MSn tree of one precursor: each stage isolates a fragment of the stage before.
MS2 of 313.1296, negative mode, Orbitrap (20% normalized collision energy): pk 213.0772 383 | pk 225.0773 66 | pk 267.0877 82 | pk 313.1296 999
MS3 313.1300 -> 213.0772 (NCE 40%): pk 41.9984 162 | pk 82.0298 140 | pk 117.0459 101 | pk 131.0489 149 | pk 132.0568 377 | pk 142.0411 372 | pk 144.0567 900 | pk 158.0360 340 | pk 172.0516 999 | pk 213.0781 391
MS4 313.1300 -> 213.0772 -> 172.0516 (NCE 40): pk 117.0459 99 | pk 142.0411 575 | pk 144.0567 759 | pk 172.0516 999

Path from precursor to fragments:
C16H17N4O3- -(C5H8O2)-> C11H9N4O- -(C2H3N)-> C9H6N3O-
Precursor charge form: [M-H]-
State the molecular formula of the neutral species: C16H18N4O3
Annotation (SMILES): CCOC(=O)CCc1c(C)[nH]n(-c2nc3ccccc3[nH]2)c1=O
